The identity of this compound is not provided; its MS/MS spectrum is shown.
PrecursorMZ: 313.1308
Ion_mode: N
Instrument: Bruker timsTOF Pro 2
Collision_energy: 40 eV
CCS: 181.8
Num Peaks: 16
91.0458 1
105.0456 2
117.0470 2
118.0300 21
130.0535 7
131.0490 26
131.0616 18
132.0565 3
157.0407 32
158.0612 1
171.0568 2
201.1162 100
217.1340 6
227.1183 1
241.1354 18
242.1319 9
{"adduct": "[M-H]-", "formula": "C16H18N4O3", "name": "1-[4-(3-cyclopropylbutanamido)phenyl]-1H-1,2,3-triazole-4-carboxylic acid", "smiles": "CC(CC(=O)Nc1ccc(-n2cc(C(=O)O)nn2)cc1)C1CC1"}
